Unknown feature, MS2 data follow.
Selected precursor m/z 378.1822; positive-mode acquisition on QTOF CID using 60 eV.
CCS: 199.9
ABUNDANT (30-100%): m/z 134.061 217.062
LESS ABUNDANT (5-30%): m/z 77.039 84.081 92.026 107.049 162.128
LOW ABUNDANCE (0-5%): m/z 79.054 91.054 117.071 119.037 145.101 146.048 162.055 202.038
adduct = [M+H]+
neutral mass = 377.1739
precursor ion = C22H24N3O3+
diagnostic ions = 91.054 = benzyl/tropylium; 84.081 = tetrahydropyridinium (piperidine type); 77.039 = phenyl
formula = C22H23N3O3
rdbe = 13
smiles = COc1ccc(-n2cc(O)c(C(=O)N3CCC(c4ccccc4)CC3)n2)cc1
